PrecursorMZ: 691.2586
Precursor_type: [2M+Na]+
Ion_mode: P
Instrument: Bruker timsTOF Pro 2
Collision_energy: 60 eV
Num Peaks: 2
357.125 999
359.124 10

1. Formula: C17H22N2O3S
